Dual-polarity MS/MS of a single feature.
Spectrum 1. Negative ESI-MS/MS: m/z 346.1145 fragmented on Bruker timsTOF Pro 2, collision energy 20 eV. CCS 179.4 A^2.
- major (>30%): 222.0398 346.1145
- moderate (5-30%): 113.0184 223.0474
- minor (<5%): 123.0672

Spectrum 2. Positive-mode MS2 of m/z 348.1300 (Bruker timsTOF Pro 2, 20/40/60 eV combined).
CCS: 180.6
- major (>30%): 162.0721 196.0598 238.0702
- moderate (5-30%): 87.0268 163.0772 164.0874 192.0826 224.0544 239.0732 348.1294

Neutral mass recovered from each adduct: 347.1218 from 346.1145 as [M-H]-; 347.1227 from 348.1300 as [M+H]+.
formula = C16H18FN5OS
fragments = from the [M-H]- precursor, 222.0398 C11H9FNOS-, 123.0672 C5H7N4-
smiles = O=C1C(SCc2nnnn2C2CC2)CCCN1c1cccc(F)c1
name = 3-{[(1-cyclopropyl-1H-1,2,3,4-tetrazol-5-yl)methyl]sulfanyl}-1-(3-fluorophenyl)piperidin-2-one
